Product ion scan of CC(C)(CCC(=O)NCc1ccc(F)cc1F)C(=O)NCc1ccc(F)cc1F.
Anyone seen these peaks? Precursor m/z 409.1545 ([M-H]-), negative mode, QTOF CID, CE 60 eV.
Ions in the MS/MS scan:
mz,intensity,formula
149.028,100,
136.020,86,
125.041,83,
93.015,72,C6H2F-
113.021,69,C6H3F2-
124.033,50,
120.028,31,
176.049,29,
262.052,23,
176.056,22,
138.033,18,
164.052,16,C9H7FNO-
120.026,15,C7H3FN-
150.037,15,
135.029,15,
135.025,14,C8H4FO-
149.034,14,
165.071,12,
Collision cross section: 192.6
